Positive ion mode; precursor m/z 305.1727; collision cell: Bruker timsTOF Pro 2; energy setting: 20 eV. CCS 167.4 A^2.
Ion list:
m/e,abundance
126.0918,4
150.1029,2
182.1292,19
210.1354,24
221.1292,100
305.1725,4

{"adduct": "[M+H]+", "formula": "C14H20N6O2", "smiles": "COC1CC(COc2cccnc2)N(Cc2nnnn2C)C1"}
